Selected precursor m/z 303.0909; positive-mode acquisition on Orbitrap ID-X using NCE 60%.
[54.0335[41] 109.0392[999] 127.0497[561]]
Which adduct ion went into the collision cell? [M+H]+
Neutral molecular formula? C14H14N4O2S
Substructures: amide; methoxy; benzene ring; pyrazole; thiazole
What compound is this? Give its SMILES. COc1ccc(C)c2sc(NC(=O)c3ccn(C)n3)nc12
